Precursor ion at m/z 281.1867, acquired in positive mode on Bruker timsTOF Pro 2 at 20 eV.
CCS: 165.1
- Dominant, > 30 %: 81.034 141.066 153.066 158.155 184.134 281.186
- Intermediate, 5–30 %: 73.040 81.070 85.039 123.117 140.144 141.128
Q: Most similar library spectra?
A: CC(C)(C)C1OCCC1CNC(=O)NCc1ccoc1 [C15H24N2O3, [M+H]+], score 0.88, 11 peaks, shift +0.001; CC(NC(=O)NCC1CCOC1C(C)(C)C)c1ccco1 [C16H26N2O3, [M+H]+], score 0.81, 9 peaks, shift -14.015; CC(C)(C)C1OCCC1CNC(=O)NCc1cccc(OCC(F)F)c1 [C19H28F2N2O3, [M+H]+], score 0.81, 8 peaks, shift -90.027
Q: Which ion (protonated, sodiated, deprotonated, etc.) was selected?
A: [M+H]+
Q: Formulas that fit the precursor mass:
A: C15H24N2O3 (+2.6 ppm), C15H24F4 (-7.1 ppm), C8H21FN8O2 (+8.1 ppm); 13 CHNOPSFCl formulas within 10 ppm
Q: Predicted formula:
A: C15H24N2O3
Q: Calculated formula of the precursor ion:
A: C15H25N2O3+
Q: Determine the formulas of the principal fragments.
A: 158.155 C9H20NO+, 153.066 C7H9N2O2+, 81.034 C5H5O+
Q: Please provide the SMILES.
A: O=C(NCc1ccco1)NCC1CCOC1C(C)(C)C
